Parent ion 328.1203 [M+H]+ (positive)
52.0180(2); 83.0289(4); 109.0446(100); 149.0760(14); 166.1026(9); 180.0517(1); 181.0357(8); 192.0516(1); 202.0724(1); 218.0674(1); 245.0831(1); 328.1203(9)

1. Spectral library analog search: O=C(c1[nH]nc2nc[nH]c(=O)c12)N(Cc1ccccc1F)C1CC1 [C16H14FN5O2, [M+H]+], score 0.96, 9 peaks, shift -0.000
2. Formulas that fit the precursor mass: C16H14FN5O2 (-0.4 ppm), C11H15ClFN9 (+2.2 ppm), C13H23F2NO2S2 (-2.5 ppm), C13H15F2N5O3 (-3.9 ppm); 24 CHNOPSFCl formulas within 5 ppm
3. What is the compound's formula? C16H14FN5O2
4. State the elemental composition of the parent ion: C16H15FN5O2+
5. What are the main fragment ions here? 166.1026 C10H13FN+, 149.0760 C10H10F+, 109.0446 C7H6F+
6. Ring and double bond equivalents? 12
7. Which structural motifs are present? amide; benzene ring; pyrazole; pyrimidine; aryl fluoride
8. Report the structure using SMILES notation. O=C(c1[nH]nc2c(=O)[nH]cnc12)N(Cc1ccccc1F)C1CC1
9. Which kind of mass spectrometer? Orbitrap ID-X
10. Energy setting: NCE 20/30/60 merged
